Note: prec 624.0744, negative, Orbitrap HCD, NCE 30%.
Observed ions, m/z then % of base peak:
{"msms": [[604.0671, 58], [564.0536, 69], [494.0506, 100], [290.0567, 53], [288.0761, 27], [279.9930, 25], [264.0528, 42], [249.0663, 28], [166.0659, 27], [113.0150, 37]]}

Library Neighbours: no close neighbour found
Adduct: [M-H]-
Formula: C26H17ClF9N3O3
Class: Naphthalenes / Naphthalenecarboxylic acids and derivatives
Smiles: O=C(CNC(=O)c1ccc(C2=NOC(c3cc(Cl)cc(C(F)(F)F)c3)(C(F)(F)F)C2)c2ccccc12)NCC(F)(F)F
Name: Afoxolaner
